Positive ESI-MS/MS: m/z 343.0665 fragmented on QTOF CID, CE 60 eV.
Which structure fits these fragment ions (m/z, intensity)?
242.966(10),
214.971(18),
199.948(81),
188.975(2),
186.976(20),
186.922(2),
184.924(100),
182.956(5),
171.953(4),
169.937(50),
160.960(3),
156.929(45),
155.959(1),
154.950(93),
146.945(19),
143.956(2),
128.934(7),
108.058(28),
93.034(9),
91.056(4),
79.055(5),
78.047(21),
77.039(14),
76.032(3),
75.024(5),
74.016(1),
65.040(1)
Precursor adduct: [M+H]+
Anyone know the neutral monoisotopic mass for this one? 342.0579
Ion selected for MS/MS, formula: C14H20BrN2O3+
Major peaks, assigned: 199.948 C7H5BrO2+, 169.937 C6H3BrO+, 154.950 C6H4Br+
Give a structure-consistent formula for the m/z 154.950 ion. C6H4Br+
Precursor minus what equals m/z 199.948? C7H15N2O
Substructure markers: 77.039 = phenyl
Suggest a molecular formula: C14H19BrN2O3
What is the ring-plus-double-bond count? 6
Which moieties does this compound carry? amide, methoxy, secondary amine, benzene ring, pyrrolidine, aryl bromide
Structure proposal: COc1cc(C(=O)N(C)C2CCNC2)cc(OC)c1Br
